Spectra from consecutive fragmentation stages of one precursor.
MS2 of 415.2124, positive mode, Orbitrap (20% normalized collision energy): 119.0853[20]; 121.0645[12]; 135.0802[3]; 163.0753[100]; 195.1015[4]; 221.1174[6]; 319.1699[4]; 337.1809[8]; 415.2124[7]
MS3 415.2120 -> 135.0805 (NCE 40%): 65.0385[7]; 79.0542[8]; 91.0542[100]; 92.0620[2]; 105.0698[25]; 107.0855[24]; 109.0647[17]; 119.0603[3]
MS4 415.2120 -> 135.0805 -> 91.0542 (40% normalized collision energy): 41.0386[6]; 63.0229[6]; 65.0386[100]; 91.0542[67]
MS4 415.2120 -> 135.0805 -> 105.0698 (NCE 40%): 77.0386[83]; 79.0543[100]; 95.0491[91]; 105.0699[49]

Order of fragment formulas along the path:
C24H31O6+ -(C15H20O5)-> C9H11O+ -(C2H4O)-> C7H7+
C24H31O6+ -(C15H20O5)-> C9H11O+ -(CH2O)-> C8H9+
1. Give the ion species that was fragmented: [M+H]+
2. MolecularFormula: C24H30O6
3. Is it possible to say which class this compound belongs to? Steroid lactones
4. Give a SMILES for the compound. COC(=O)C1CC2=CC(=O)CCC2(C)C23OC2CC2(C)C(CCC24CCC(=O)O4)C13
5. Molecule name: Eplerenone
